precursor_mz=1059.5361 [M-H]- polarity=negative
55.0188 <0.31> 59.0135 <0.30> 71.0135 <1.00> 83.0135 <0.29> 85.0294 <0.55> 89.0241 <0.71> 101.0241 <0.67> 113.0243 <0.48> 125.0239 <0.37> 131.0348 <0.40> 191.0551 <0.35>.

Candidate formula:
C52H84O22
Which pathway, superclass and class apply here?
Terpenoids > Triterpenoids
Inferred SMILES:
CC1(C)CCC2(C(=O)O)C(O)CC3(C)C(=CCC4C5(C)CCC(OC6OC(COC7OCC(O)C(O)C7OC7OCC(O)C(O)C7O)C(O)C(O)C6OC6OC(CO)C(O)C(O)C6O)C(C)(C)C5CCC43C)C2C1
Family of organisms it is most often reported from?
Fabaceae
Instrument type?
Orbitrap ID-X, MSn scans merged into one pseudo-MS2
Which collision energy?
stepped or merged NCE 20/40/45/60
